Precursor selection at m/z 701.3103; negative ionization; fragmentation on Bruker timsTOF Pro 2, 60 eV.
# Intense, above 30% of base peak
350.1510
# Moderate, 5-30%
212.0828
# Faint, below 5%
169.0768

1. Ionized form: [2M-H]-
2. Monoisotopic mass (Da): 351.1583
3. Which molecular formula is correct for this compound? C20H21N3O3
4. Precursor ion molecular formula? C40H41N6O6-
5. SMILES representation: Cc1nc(-c2ccccc2)ncc1C(=O)NC1C2CCC(C2)C1C(=O)O
